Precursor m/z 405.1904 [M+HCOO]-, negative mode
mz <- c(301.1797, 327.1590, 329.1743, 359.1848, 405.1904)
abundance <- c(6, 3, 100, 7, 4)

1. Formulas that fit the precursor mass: C12H27F3N6OS (+0.8 ppm), C19H27F3O3 (+2.7 ppm), C25H28S (+2.8 ppm), C11H26F2N6O5 (-3.0 ppm), C21H28O5 (-4.1 ppm); 26 CHNOPSFCl formulas within 5 ppm
2. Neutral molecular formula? C21H28O5
3. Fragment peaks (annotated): 359.1848 C21H27O5-; 329.1743 C20H25O4-; 327.1590 C20H23O4-; 301.1797 C19H25O3-
4. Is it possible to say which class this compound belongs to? Lipids and lipid-like molecules > Steroids and steroid derivatives > Hydroxysteroids
5. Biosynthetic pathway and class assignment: Terpenoids / Steroids / Pregnane steroids
6. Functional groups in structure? ketone, alcohol, steroid-type tetracycle
7. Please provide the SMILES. CC12CCC(=O)C=C1CCC1C2C(=O)CC2(C)C1CCC2(O)C(=O)CO
8. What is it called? cortisone
9. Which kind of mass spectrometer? Orbitrap ID-X
10. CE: NCE 15%
